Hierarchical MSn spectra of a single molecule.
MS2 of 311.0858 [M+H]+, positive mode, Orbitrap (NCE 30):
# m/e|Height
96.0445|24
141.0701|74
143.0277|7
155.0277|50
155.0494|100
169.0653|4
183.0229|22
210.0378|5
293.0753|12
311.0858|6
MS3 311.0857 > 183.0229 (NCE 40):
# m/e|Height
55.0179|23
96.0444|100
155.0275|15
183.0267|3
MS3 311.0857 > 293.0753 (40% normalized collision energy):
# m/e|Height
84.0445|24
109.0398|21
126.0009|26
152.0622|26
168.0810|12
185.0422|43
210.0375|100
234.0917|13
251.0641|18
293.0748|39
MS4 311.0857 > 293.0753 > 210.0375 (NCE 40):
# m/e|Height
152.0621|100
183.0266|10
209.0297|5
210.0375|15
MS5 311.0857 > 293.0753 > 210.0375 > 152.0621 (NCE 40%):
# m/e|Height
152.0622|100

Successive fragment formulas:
C17H15N2O2S+ -(H2O)-> C17H13N2OS+
- Chemical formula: C17H14N2O2S
- Assigned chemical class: Naphthalenes
- Structure, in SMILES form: Cc1cc(=O)nc(SCC(=O)c2cccc3ccccc23)[nH]1
